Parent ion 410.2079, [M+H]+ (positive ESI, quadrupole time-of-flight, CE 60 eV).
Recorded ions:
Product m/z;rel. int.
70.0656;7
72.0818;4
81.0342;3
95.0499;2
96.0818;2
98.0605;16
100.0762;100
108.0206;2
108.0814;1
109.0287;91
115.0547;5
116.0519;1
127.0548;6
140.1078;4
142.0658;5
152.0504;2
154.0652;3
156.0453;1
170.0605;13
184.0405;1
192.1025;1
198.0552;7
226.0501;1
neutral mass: 409.2002
fragments: 198.0552 C12H8NO2+, 170.0605 C11H8NO+, 142.0658 C10H8N+, 127.0548 C10H7+, 109.0287 C6H5O2+, 100.0762 C5H10NO+, 98.0605 C5H8NO+, 70.0656 C4H8N+
formula: C23H27N3O4
groups: amide, tertiary amine, nitrile, benzene ring, piperidine, morpholine, furan
smiles: N#Cc1cccc(OCc2ccoc2C(=O)N2CCCC(CN3CCOCC3)C2)c1
